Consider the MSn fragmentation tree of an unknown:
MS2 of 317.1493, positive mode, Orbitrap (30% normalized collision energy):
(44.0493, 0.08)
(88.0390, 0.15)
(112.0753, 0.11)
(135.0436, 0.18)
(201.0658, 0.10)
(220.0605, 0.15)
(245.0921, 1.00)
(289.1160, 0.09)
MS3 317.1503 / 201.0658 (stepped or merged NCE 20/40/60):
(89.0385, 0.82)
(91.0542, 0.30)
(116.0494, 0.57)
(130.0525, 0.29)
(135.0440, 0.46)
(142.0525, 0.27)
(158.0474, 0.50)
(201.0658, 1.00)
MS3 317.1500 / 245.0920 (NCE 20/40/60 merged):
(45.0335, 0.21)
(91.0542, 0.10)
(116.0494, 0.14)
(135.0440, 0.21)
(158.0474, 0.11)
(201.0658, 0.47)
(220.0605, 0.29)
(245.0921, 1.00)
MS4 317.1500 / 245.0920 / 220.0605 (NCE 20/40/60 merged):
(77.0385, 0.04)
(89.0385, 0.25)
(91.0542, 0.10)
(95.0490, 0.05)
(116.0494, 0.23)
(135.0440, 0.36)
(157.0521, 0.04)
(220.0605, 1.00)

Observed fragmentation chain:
C17H21N2O4+, minus C6H12O2 gives C11H9N2O2+
C17H21N2O4+, minus C4H8O gives C13H13N2O3+
1. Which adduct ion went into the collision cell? [M+H]+
2. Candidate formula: C17H20N2O4
3. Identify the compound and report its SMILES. COc1ccccc1-c1cc(C(=O)N2CCOCCC2C)no1
